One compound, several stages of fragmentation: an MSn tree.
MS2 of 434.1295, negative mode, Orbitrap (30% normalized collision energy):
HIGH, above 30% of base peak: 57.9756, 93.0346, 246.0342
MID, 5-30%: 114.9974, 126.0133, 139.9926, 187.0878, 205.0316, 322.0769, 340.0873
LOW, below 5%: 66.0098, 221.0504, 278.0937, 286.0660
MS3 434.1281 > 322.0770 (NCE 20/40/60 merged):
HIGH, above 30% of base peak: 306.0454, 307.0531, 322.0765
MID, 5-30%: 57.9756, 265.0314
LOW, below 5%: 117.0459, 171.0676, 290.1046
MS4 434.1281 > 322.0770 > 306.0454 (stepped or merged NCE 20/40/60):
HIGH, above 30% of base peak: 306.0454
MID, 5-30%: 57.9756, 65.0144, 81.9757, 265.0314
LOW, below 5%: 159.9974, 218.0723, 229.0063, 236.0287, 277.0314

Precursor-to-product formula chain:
C22H20N5O3S- -(C6H8O2)-> C16H12N5OS- -(CH4)-> C15H8N5OS-
What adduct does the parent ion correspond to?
[M-H]-
Which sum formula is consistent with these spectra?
C22H21N5O3S
Tentative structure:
Cc1c(C(=O)CSc2n[nH]c(COc3ccccc3)n2)c(=O)n(-c2ccccc2)n1C
